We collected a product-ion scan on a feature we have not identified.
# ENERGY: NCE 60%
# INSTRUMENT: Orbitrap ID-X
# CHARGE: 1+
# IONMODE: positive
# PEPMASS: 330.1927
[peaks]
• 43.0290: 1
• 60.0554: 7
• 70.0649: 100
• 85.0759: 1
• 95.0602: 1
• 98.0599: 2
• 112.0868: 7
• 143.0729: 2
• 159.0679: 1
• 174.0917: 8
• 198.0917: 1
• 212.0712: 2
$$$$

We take [M+H]+, so the intact neutral weighs 330.1927 - 1.0073 = 329.1854 Da.
Within 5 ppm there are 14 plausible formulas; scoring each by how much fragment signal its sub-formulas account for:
C9H25ClFN9O -0.1 ppm, 90%
C17H23N5O2 +0.8 ppm, 100%
C14H24FN5O3 -2.7 ppm, 93%
C12H24ClN9 +3.4 ppm, 95%
C15H28N3O3P -4.3 ppm, 91%
Discriminating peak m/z 212.0712: C17H23N5O2 explains as C13H10NO2+; C12H24ClN9 has no candidate.
Formula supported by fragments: C17H23N5O2, +0.8 ppm, RDBE 9.
Subformula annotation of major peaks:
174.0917 C11H12NO+, loss of C6H12N4O
112.0868 C5H10N3+, loss of C12H14N2O2
70.0649 C4H8N+, loss of C13H16N4O2
60.0554 CH6N3+, loss of C16H18N2O2
Cleavage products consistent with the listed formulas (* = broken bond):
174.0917 *Nc1cc(OC)c2ccccc2c1
70.0649 *CCCC(*)N
60.0554 *N=C(N)N
The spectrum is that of H-Arg-4MbetaNA, C17H23N5O2, SMILES COc1cc(NC(=O)C(N)CCCN=C(N)N)cc2ccccc12.
